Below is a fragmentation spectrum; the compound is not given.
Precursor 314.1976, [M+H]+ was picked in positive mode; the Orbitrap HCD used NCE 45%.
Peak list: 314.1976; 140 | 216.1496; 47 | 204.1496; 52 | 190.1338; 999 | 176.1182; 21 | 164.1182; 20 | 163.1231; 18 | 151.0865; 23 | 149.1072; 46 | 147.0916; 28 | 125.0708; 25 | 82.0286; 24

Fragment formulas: 216.1496 C13H18N3+; 204.1496 C12H18N3+; 190.1338 C11H16N3+. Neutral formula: C17H23N5O. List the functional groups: tertiary amine, piperazine, pyrimidine. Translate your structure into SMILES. Cc1nc(C2CC2)nc(N2CCN(Cc3cocn3)CC2)c1C.
